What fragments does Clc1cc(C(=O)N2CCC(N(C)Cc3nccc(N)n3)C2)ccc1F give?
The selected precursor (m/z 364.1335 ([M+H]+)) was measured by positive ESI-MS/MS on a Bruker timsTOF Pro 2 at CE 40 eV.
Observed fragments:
364.133(3) = C17H20ClFN5O+
226.043(39) = C11H10ClFNO+
163.098(4) = C8H11N4+
156.986(100) = C7H3ClFO+
139.098(23) = C6H11N4+
138.090(8)
137.083(7) = C6H9N4+
128.991(4) = C6H3ClF+
123.067(9) = C5H7N4+
96.056(22) = C4H6N3+
CCS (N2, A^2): 183.7
